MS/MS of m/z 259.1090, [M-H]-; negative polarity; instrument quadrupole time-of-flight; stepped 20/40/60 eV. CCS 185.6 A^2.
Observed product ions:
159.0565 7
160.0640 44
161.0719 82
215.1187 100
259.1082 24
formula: C14H16N2O3
smiles: Cc1cc(C)c2oc(N3CCC(C(=O)O)C3)nc2c1
